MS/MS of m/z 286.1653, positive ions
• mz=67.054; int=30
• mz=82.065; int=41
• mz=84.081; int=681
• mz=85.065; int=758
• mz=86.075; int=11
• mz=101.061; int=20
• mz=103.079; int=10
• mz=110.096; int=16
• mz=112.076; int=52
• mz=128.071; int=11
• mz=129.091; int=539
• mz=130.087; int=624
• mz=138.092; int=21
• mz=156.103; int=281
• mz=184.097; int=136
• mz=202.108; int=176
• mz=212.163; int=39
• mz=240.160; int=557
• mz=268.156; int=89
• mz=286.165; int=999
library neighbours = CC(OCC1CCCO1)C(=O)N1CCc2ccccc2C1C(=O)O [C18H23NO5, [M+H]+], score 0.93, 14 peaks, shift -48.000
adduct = [M+H]+
formula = C14H23NO5
neutral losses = CH2O2 (formic acid (or H2O + CO)) to 240.160
smiles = CC(OCC1CCCO1)C(=O)N1CCCC1(C)C(=O)O
instrument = Bruker timsTOF Pro 2
collision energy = 20/40/60 eV combined
ccs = 160.8
